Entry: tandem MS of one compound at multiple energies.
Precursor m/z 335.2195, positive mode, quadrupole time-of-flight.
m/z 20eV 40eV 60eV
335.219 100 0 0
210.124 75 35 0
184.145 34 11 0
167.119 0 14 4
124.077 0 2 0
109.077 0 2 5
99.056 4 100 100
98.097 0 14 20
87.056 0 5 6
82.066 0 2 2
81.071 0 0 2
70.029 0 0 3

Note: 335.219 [C16H27N6O2+] is the top peak at low CE, replaced by 99.056 [C4H7N2O+] once the energy is high.
{"adduct": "[M+H]+", "formula": "C16H26N6O2", "smiles": "Cn1cc(CCNC(=O)N2CCC(CN3CCNC3=O)CC2)cn1"}
